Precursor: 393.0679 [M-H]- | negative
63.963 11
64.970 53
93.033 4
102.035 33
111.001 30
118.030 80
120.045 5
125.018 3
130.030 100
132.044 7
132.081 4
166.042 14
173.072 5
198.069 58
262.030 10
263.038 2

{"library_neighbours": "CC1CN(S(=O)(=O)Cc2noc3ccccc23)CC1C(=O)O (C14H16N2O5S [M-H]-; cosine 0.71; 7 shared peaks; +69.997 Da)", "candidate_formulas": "C18H19ClN2O4S (-0.6 ppm), C15H19FO9S (+4.6 ppm), C13H25Cl2FN2O2S2 (+8.4 ppm); 211 CHNOPSFCl formulas within 10 ppm", "formula": "C18H19ClN2O4S", "precursor_ion": "C18H18ClN2O4S-", "groups": "alcohol; sulfonamide; benzene ring; aryl chloride", "smiles": "N(CCCO)(Cc1cccc(Cl)c1)S(=O)(=O)Cc1noc2ccccc12", "instrument": "Bruker timsTOF Pro 2", "collision_energy": "40 eV", "ccs": "186.6"}
